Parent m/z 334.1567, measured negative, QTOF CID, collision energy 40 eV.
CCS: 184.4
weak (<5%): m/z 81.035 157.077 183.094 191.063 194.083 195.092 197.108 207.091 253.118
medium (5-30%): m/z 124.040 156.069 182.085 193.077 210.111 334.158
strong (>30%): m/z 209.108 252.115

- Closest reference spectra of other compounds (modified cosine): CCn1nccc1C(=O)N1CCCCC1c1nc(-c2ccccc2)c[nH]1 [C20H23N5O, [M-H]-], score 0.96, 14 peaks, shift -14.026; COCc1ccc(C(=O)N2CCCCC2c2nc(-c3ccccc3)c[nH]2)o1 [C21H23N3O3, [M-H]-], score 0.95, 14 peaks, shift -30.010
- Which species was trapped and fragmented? [M-H]-
- Neutral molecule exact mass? 335.1634
- Formula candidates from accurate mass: C15H24F3N3S (-1.0 ppm), C20H21N3O2 (+1.8 ppm), C17H25ClF3N (+3.6 ppm); 36 CHNOPSFCl formulas within 10 ppm
- Molecular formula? C20H21N3O2
- Annotate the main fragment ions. 252.115 C15H14N3O-, 209.108 C14H13N2-, 207.091 C14H11N2-, 193.077 C13H9N2-, 182.085 C12H10N2-, 156.069 C10H8N2-, 124.040 C6H6NO2-, 81.035 C5H5O-
- In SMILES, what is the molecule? Cc1ccoc1C(=O)N1CCCCC1c1nc(-c2ccccc2)c[nH]1
